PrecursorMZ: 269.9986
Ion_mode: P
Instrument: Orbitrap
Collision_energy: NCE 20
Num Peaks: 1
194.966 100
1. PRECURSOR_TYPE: [M+H]+
2. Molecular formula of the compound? C11H8ClNO3S
3. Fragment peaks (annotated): 194.966 C9H4ClOS+
4. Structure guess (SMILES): O=C(O)CNC(=O)c1sc2ccccc2c1Cl
